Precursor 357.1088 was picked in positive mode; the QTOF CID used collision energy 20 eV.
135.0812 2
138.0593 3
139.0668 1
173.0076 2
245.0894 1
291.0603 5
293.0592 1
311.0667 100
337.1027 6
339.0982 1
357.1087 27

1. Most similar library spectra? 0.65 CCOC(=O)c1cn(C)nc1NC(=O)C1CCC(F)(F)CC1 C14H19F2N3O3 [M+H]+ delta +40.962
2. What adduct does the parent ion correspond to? [M+H]+
3. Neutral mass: 356.1006
4. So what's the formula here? C16H18F2N2O3S
5. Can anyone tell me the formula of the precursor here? C16H19F2N2O3S+
6. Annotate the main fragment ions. 337.1027 C16H18FN2O3S+; 311.0667 C14H13F2N2O2S+; 291.0603 C14H12FN2O2S+
7. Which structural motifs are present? sulfonamide; benzene ring; pyridine
8. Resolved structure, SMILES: CCOCc1cccc(S(=O)(=O)Nc2cccc(C(C)(F)F)n2)c1
9. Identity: N-[6-(1,1-difluoroethyl)pyridin-2-yl]-3-(ethoxymethyl)benzene-1-sulfonamide
